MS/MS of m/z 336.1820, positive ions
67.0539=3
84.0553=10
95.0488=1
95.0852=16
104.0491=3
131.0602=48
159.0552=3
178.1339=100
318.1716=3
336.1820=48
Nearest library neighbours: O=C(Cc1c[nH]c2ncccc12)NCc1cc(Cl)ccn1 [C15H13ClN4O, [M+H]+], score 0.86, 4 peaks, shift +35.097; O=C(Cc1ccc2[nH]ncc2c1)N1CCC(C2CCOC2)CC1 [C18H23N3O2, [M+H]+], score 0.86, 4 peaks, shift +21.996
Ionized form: [M+H]+
Write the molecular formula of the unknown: C19H21N5O
Give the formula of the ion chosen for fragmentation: C19H22N5O+
Assign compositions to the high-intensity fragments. 178.1339 C10H16N3+, 159.0552 C9H7N2O+, 131.0602 C8H7N2+, 95.0852 C7H11+, 84.0553 C3H6N3+
Which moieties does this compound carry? amide; benzene ring; pyrazole
SMILES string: O=C(Cc1[nH]nc2ccccc12)Nc1cc(C2CC3CCC2C3)[nH]n1
MS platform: Orbitrap ID-X
Collision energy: stepped or merged NCE 20/30/60
